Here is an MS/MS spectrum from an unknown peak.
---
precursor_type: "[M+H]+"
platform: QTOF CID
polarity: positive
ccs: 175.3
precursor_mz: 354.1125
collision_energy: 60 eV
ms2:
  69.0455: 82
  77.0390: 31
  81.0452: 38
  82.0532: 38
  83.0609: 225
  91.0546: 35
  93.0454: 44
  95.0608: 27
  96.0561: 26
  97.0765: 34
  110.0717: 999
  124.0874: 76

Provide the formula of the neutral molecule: C15H19N3O5S
2D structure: c1(S(=O)(=O)N(CC)c2cnn(C)c2)cc(CC(=O)O)ccc1OC
